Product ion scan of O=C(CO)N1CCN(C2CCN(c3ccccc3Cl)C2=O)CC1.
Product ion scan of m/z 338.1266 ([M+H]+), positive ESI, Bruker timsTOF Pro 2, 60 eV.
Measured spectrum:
strong (>30%): 140.0271 [C7H7ClN+]
medium (5-30%): 113.1083 [C6H13N2+] 77.0400 [C6H5+] 138.0111 [C7H5ClN+]
weak (<5%): 194.0372 [C10H9ClNO+] 128.0713 [C6H10NO2+] 84.0692 [C4H8N2+]
